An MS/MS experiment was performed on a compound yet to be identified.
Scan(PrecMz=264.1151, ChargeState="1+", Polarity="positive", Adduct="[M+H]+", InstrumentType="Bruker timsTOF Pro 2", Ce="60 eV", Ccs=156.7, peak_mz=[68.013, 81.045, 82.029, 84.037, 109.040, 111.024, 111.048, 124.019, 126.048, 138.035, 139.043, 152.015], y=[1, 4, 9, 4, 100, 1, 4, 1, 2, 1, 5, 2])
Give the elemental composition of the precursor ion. C13H15FN3O2+
m/z 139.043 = C7H6FNO+
Give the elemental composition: C13H14FN3O2
Contained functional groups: amide, methoxy, benzene ring, pyrazole, aryl fluoride
Inferred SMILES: COc1ccc(N(C)C(=O)c2cnn(C)c2)cc1F
